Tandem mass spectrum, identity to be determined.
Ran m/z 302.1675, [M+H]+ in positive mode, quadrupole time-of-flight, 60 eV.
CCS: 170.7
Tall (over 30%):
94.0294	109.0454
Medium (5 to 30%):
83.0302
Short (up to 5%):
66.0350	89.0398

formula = C17H20FN3O
smiles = O=C(NC1CCN(Cc2ccc(F)cc2)CC1)c1cc[nH]c1
